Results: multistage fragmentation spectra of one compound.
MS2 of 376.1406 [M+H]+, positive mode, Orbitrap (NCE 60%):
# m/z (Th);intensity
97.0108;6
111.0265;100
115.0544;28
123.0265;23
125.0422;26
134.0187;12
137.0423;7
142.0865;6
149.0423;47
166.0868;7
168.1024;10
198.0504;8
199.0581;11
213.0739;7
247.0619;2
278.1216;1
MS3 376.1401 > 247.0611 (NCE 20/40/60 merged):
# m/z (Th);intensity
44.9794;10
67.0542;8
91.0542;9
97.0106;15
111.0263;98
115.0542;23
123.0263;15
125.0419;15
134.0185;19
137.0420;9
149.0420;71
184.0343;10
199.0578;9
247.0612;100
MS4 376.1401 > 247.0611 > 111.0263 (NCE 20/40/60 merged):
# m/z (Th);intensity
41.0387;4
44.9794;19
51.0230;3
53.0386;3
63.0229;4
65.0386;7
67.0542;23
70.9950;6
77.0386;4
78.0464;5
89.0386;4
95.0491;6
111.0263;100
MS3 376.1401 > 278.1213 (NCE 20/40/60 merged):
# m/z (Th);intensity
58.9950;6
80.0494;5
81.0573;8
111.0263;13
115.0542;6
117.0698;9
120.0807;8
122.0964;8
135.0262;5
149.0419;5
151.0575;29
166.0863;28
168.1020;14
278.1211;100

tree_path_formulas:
C20H26NO2S2+ -(C6H11NO2)-> C14H15S2+
C20H26NO2S2+ -(C5H6S)-> C15H20NO2S+
State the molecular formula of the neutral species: C20H25NO2S2
Structure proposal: Cc1ccsc1C(=CCCN1CCCC(C(=O)O)C1)c1sccc1C
Compound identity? tiagabine
